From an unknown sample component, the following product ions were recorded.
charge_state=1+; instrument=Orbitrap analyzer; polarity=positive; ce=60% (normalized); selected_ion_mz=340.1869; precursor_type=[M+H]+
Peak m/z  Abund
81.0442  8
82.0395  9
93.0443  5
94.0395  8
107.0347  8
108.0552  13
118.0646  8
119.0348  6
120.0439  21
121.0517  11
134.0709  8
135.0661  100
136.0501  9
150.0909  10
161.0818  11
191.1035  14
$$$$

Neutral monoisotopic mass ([M+H]+): 340.1869 - 1.0073 = 339.1796 Da
At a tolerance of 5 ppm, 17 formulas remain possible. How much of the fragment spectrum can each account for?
C16H25N3O5 +0.6 ppm, 44%
C17H21N7O -3.3 ppm, 100%
C19H24F3NO -4.1 ppm, 26%
C17H26FN3OS +4.6 ppm, 44%
Taking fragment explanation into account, C17H21N7O ranks highest (-3.3 ppm; RDBE 11).
Breaking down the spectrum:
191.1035 C8H11N6+, loss of C9H11NO
150.0909 C9H12NO+, loss of C8H10N6
120.0439 C7H6NO+, loss of C10H16N6
119.0348 C5H3N4+, loss of C12H19N3O
118.0646 C8H8N+, loss of C9H14N6O
81.0442 C4H5N2+, loss of C13H17N5O
These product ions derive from CCn1nnc2c(N3CCN(c4ccccc4OC)CC3)ncnc21, molecular formula C17H21N7O.
